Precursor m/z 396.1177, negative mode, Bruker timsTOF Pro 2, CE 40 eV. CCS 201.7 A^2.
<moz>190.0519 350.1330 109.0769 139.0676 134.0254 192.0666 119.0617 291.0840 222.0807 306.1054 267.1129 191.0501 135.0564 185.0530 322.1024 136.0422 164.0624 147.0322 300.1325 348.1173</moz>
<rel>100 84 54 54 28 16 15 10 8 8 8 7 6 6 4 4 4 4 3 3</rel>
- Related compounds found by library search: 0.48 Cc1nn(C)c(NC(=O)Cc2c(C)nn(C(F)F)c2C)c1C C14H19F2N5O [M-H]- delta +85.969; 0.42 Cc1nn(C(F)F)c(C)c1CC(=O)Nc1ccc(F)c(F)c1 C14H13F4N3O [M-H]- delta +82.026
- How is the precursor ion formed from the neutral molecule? [M-H]-
- Which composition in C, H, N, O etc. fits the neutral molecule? C18H18F3N3O4
- Calculated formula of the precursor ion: C18H17F3N3O4-
- MS2 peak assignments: 267.1129 C16H15N2O2-; 147.0322 C8H5NO2-; 135.0564 C7H7N2O-; 119.0617 C7H7N2-; 109.0769 C6H9N2-
- Single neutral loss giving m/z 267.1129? C2H2F3NO2
- Rings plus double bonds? 10
- What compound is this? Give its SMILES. O=C(Cn1cnc2c(c1=O)COCC2)NCCc1ccc(OC(F)(F)F)cc1
- Name: 2-{4-oxo-3H,4H,5H,7H,8H-pyrano[4,3-d]pyrimidin-3-yl}-N-{2-[4-(trifluoromethoxy)phenyl]ethyl}acetamide
